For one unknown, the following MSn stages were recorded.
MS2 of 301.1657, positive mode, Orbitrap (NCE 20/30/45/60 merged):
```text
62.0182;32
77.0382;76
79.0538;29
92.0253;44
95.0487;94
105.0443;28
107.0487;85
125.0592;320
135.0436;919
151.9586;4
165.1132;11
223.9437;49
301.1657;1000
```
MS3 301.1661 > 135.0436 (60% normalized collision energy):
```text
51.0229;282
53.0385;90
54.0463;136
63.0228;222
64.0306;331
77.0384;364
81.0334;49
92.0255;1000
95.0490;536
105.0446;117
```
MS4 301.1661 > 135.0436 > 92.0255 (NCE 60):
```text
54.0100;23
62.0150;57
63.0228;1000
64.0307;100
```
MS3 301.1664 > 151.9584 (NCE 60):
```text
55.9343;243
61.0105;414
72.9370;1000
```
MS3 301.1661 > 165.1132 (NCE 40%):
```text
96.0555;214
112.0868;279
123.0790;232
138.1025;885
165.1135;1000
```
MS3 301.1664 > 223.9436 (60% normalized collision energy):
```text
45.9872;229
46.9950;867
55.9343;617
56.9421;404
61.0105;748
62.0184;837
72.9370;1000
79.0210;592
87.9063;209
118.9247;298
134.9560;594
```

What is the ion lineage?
C16H21N4O2+ -(C8H14N4)-> C8H7O2+ -(C2H3O)-> C6H4O+
C16H21N4O2+ -(C8H8O2)-> C8H13N4+
Adduct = [M+H]+
Formula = C16H20N4O2
Smiles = COc1cccc(C(=O)N2CCn3c(nnc3C(C)C)C2)c1
Name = 7-(3-METHOXYBENZOYL)-3-(PROPAN-2-YL)-5H,6H,7H,8H-[1,2,4]TRIAZOLO[4,3-A]PYRAZINE
